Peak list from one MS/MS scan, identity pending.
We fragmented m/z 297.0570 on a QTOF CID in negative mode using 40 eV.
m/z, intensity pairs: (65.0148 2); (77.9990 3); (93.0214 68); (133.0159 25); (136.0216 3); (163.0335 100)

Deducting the [M-H]- adduct from the precursor gives 297.0570 + 1.0073 = 298.0643 Da.
60 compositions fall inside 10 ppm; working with C13H10N6OS (+2.0 ppm; RDBE 12).
Product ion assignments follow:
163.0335 C8H7N2S-, loss of C5H2N4O
136.0216 C7H6NS-, loss of C6H3N5O
133.0159 C5HN4O-, loss of C8H8N2S
93.0214 C3HN4-, loss of C10H8N2OS
Output: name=2-(3-cyano-1H-1,2,4-triazol-1-yl)-N-(4-methyl-1,3-benzothiazol-2-yl)acetamide; formula=C13H10N6OS; smiles=Cc1cccc2sc(NC(=O)Cn3cnc(C#N)n3)nc12
